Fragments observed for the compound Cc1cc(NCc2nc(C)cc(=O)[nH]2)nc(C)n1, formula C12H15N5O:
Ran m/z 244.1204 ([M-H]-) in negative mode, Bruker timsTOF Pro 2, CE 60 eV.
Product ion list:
(65.997, 26)
(82.029, 29)
(106.041, 13)
(107.024, 26)
(109.041, 72)
(122.047, 100)
(122.072, 45)
(124.074, 3)
(146.060, 17)
(159.056, 12)
CCS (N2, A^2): 165.7
